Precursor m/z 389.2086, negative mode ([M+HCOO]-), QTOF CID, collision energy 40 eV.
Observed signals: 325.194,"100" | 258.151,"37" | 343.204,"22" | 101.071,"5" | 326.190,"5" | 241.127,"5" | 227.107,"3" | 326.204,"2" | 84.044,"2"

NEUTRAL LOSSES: CH2O2 (formic acid from the adduct) to 343.204
FORMULA: C20H28N2O3
GROUPS: amide; methoxy; benzene ring
SMILES: COc1cccc(CC2(C(=O)NCCCC(N)=O)CC3CCC2C3)c1
NAME: 4-({2-[(3-methoxyphenyl)methyl]bicyclo[2.2.1]heptan-2-yl}formamido)butanamide
